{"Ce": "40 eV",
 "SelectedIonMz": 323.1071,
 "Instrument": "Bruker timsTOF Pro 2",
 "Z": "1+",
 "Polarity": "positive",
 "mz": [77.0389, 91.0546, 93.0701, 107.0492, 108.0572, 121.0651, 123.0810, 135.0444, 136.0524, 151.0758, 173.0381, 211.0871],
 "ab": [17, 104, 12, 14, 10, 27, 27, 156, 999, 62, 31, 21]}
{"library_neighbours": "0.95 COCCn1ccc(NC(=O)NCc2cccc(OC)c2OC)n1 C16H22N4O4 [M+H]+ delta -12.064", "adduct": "[M+H]+", "formula": "C15H18N2O4S", "fragments": "173.0381 C6H9N2O2S+, 151.0758 C9H11O2+, 136.0524 C8H8O2+, 135.0444 C8H7O2+, 91.0546 C7H7+", "diagnostic_ions": "91.0546 = benzyl/tropylium", "smiles": "COc1cccc(CNc2ccc(S(C)(=O)=O)nc2)c1OC", "name": "N-[(2,3-dimethoxyphenyl)methyl]-6-methanesulfonylpyridin-3-amine"}
